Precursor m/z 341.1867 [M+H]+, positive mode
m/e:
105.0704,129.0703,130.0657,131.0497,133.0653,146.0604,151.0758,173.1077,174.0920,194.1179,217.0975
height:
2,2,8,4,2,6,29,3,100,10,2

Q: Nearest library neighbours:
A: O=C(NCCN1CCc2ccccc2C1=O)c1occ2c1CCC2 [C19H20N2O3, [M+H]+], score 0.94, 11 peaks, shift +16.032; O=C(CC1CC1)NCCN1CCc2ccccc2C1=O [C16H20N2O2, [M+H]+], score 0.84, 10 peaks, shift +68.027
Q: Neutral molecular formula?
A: C20H24N2O3
Q: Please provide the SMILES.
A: CCc1cc(C(=O)NCCN2CCc3ccccc3C2=O)oc1CC
Q: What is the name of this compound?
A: 4,5-diethyl-N-[2-(1-oxo-1,2,3,4-tetrahydroisoquinolin-2-yl)ethyl]furan-2-carboxamide
Q: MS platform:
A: Bruker timsTOF Pro 2
Q: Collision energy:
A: 40 eV
Q: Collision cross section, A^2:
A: 189.4
